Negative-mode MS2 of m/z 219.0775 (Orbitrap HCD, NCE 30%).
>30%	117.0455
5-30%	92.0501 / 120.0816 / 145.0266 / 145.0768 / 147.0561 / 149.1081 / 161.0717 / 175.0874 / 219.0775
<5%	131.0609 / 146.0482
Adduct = [M-H]-
Formula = C11H12N2O3
Smiles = CCn1c(=O)n(CC(=O)O)c2ccccc21
